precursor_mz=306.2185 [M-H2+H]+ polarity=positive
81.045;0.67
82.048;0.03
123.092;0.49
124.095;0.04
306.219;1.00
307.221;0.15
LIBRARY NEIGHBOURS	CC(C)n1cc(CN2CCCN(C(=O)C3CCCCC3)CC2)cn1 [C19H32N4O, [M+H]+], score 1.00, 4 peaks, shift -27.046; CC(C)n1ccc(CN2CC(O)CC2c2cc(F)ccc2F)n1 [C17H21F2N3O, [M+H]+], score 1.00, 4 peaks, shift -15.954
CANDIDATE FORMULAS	C14H30FN3O3 (-0.8 ppm), C17H29N3O2 (+2.9 ppm), C12H27F2N7 (-8.9 ppm); 9 CHNOPSFCl formulas within 10 ppm
FORMULA	C17H29N3O2
SMILES	CC(C)n1ccc(CN2CC3(CCOCC3)CCC2CO)n1
INSTRUMENT	Bruker timsTOF Pro 2
COLLISION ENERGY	20/40/60 eV combined
CCS	173.5
